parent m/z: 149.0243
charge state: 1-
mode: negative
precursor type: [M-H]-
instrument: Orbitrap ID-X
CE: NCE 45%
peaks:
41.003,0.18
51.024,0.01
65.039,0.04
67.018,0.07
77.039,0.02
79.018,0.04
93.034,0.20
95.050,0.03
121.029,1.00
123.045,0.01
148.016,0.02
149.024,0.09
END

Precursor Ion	C8H5O3-
Fragments	121.029 C7H5O2-, 93.034 C6H5O-, 41.003 C2HO-
Neutral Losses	CO (carbon monoxide) to 121.029
Formula	C8H6O3
Rdbe	6
Smiles	O=C1COc2cc(O)ccc21
